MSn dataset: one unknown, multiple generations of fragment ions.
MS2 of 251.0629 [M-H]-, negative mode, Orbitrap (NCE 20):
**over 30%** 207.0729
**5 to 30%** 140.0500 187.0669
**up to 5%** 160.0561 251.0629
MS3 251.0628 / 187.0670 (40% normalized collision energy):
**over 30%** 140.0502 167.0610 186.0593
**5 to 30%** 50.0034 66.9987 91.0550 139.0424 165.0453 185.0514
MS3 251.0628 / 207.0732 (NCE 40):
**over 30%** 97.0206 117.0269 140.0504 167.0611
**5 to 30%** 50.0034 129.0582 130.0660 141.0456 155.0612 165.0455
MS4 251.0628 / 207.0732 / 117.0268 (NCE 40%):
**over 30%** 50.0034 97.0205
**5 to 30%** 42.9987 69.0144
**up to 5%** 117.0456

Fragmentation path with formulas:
C12H9F2N2O2-, minus CHFO2 gives C11H8FN2-
C12H9F2N2O2-, minus CO2 gives C11H9F2N2-, minus C7H6 gives C4H3F2N2-
Formula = C12H10F2N2O2
Smiles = Cc1ccccc1-n1ncc(C(=O)O)c1C(F)F
